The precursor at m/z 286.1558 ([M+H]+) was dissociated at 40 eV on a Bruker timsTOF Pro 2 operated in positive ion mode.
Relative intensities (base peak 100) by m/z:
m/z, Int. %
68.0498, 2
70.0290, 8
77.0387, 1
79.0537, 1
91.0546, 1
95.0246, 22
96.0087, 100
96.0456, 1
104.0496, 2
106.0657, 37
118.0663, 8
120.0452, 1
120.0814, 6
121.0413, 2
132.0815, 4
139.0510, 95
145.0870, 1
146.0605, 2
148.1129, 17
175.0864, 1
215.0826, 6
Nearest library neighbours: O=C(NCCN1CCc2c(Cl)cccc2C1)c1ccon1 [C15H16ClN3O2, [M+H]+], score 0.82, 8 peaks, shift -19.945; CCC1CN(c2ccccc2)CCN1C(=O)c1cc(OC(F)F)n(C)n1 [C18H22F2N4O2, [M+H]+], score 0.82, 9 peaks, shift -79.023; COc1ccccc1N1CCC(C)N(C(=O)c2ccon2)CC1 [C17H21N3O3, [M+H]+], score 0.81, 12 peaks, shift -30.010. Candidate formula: C16H19N3O2. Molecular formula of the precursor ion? C16H20N3O2+. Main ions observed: 148.1129 C10H14N+, 139.0510 C6H7N2O2+, 106.0657 C7H8N+, 96.0087 C4H2NO2+, 95.0246 C4H3N2O+. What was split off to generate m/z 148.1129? C6H6N2O2. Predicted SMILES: CCC1CN(c2ccccc2)CCN1C(=O)c1ccon1.
